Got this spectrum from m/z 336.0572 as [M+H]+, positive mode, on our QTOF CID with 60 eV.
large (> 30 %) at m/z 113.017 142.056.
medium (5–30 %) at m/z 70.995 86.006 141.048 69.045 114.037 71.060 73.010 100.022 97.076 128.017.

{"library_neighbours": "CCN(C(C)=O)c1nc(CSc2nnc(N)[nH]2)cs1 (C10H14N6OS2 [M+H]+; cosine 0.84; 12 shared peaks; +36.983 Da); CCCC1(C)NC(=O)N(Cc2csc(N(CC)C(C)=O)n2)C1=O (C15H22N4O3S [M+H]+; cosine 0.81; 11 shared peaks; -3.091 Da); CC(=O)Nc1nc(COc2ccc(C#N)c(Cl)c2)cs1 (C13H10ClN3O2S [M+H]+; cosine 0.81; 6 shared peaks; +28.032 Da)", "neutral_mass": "335.0495", "formula": "C15H14ClN3O2S", "precursor_ion": "C15H15ClN3O2S+", "smiles": "CCN(C(C)=O)c1nc(COc2ccc(C#N)cc2Cl)cs1"}
